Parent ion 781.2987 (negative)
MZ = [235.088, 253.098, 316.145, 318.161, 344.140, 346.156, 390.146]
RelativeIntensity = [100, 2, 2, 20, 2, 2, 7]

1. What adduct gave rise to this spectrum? [2M-H]-
2. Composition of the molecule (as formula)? C22H21N3O4
3. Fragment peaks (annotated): 390.146 C22H20N3O4-; 318.161 C20H20N3O-; 235.088 C15H11N2O-
4. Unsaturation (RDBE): 14
5. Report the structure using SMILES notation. Cc1ccc(-c2nnc(-c3ccc(C(=O)N4CCCCC4C(=O)O)cc3)o2)cc1
6. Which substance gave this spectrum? 1-{4-[5-(4-methylphenyl)-1,3,4-oxadiazol-2-yl]benzoyl}piperidine-2-carboxylic acid
7. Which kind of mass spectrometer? Bruker timsTOF Pro 2
8. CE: 60 eV
9. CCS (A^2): 283.0
